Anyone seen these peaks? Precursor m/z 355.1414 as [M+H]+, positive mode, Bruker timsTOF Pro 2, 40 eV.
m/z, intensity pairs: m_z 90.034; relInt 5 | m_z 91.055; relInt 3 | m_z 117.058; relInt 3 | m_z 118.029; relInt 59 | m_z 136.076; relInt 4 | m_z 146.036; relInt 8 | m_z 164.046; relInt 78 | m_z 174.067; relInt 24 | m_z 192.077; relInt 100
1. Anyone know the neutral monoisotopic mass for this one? 354.1328
2. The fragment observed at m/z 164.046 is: C7H6N3O2+
3. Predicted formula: C18H18N4O4
4. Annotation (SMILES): CCn1nnc2cc(C(=O)OCC(=O)Nc3ccc(OC)cc3)ccc21
